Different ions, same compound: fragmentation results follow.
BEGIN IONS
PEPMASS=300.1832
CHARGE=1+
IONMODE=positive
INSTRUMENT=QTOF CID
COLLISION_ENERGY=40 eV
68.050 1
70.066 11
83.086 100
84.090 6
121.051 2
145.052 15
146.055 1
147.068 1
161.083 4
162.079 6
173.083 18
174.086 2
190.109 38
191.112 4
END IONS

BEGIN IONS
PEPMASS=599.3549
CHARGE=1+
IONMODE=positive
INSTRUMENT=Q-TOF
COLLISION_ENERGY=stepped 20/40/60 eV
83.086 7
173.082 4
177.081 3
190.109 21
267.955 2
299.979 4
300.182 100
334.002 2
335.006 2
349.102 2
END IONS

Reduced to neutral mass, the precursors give 299.1759 from 300.1832 as [M+H]+, 299.1738 from 599.3549 as [2M+H]+.
FORMULA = C16H21N5O
FRAGMENTS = from the [2M+H]+ precursor, 300.182 C16H22N5O+, 190.109 C9H12N5+, 173.082 C9H9N4+, 83.086 C6H11+
SMILES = C1CC(Nc2cnc(C#N)cn2)CN1C(=O)C1CCCCC1
